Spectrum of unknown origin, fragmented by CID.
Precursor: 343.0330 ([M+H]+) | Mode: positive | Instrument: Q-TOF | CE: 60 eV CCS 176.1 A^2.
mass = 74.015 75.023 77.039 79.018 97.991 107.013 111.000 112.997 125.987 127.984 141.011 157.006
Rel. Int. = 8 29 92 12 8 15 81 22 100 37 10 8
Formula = C11H13ClF2N2O4S
Smiles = COc1ccc(S(=O)(=O)NCC(=O)NCC(F)F)cc1Cl
Name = 2-(3-chloro-4-methoxybenzenesulfonamido)-N-(2,2-difluoroethyl)acetamide
